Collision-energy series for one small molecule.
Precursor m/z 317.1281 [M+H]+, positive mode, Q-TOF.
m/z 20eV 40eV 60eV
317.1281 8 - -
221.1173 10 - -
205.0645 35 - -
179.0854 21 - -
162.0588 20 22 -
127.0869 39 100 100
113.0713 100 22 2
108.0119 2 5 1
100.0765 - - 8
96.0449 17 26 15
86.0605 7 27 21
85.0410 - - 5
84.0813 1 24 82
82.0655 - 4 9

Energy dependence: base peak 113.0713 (C5H9N2O+) at low CE -> 127.0869 (C6H11N2O+) at high CE.
FRAGMENTS: 205.0645 C7H13N2O3S+; 179.0854 C6H15N2O2S+; 162.0588 C6H12NO2S+; 127.0869 C6H11N2O+; 113.0713 C5H9N2O+; 96.0449 C5H6NO+; 86.0605 C4H8NO+; 84.0813 C5H10N+
FORMULA: C12H20N4O4S
SMILES: C1(CNC(=O)Nc2c(C)noc2C)CCCN1S(C)(=O)=O
